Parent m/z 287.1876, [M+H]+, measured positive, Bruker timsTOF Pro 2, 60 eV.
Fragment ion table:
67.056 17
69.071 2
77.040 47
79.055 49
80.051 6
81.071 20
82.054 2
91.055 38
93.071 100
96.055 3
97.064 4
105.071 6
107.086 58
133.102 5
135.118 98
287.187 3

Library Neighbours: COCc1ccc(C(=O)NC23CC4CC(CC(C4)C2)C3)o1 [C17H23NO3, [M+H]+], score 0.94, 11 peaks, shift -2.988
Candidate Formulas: C16H22N4O (+3.4 ppm), C10H24F2N4O3 (-4.6 ppm), C16H30S2 (+5.0 ppm), C11H22F4N4 (+7.9 ppm); 11 CHNOPSFCl formulas within 10 ppm
Formula: C16H22N4O
Fragments: 135.118 C10H15+, 133.102 C10H13+, 107.086 C8H11+, 105.071 C8H9+, 93.071 C7H9+, 81.071 C6H9+, 80.051 C5H6N+, 79.055 C6H7+
Groups: amide
Smiles: O=C(C1C2CC3CC(C2)CC1C3)N1CCn2nncc2C1
